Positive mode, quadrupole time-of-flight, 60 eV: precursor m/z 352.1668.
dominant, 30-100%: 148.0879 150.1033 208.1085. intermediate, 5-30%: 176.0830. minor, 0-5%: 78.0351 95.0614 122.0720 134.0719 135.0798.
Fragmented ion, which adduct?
[M+H]+
Which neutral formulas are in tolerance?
C13H21N9OS (+1.6 ppm), C20H21N3O3 (+3.5 ppm), C12H22F5N3O3 (+4.0 ppm), C15H21F4N3O2 (+7.2 ppm); 50 CHNOPSFCl formulas within 10 ppm
Elemental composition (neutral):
C20H21N3O3
For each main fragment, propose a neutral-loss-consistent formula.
208.1085 C10H14N3O2+, 176.0830 C9H10N3O+, 150.1033 C8H12N3+, 148.0879 C8H10N3+, 122.0720 C6H8N3+
What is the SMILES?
COC(=O)C1CCc2nnc(C(C)Oc3ccc4ccccc4c3)n2C1
